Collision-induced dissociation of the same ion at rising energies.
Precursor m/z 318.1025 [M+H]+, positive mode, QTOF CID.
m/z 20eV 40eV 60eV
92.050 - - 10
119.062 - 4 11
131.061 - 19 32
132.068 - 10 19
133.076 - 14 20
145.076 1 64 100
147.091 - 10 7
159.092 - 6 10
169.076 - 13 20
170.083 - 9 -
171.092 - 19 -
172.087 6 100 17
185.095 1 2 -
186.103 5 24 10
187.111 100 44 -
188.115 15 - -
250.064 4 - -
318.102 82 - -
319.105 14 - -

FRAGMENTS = 186.103 C11H12N3+, 172.087 C10H10N3+, 171.092 C11H11N2+, 169.076 C11H9N2+
FORMULA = C14H15N5O2S
SMILES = Cc1cc(C)n(-c2ccccc2NS(=O)(=O)c2cn[nH]c2)n1
